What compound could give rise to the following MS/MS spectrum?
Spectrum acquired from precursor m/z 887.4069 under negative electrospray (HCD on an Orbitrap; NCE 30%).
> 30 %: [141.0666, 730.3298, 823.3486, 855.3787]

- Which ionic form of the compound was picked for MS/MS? [M-H]-
- What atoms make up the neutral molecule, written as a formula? C49H54F2N8O6
- Which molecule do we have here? Ledipasvir
- Structure, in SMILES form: COC(=O)NC(C(=O)N1CC2(CC2)CC1c1ncc(-c2ccc3c(c2)C(F)(F)c2cc(-c4ccc5nc(C6C7CCC(C7)N6C(=O)C(NC(=O)OC)C(C)C)[nH]c5c4)ccc2-3)[nH]1)C(C)C
